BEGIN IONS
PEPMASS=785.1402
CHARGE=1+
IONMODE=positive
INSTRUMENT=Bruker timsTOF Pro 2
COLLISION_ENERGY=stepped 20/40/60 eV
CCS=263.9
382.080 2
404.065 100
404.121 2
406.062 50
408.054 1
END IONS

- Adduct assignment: [2M+Na]+
- Anyone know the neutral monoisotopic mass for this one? 381.0759
- Determine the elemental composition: C16H17Cl2N5O2
